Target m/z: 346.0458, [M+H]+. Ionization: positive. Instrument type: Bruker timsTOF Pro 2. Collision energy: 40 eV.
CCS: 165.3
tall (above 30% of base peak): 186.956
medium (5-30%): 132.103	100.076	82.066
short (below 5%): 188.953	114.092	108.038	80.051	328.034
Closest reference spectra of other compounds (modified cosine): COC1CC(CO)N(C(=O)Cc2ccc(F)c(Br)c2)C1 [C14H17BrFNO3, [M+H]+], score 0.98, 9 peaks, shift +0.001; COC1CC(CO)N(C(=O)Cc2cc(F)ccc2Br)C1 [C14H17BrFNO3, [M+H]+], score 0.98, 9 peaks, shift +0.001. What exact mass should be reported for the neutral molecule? 345.0376. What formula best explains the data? C14H17BrFNO3. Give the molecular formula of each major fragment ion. 186.956 C7H5BrF+, 132.103 C6H14NO2+, 114.092 C6H12NO+, 108.038 C7H5F+, 100.076 C5H10NO+, 82.066 C5H8N+. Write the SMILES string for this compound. COC1CC(CO)N(C(=O)Cc2ccc(F)cc2Br)C1.
